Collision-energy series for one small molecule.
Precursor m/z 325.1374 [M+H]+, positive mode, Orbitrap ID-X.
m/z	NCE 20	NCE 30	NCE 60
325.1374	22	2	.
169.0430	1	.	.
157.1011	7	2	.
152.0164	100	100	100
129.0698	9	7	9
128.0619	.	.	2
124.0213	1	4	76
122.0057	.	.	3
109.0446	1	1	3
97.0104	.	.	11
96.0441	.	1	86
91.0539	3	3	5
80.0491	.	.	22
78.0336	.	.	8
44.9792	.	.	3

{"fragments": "152.0164 C7H6NOS+; 124.0213 C6H6NS+; 96.0441 C5H6NO+; 80.0491 C5H6N+", "formula": "C19H20N2OS", "smiles": "CSc1ncccc1C(=O)N1CC2(CC(c3ccccc3)C2)C1"}
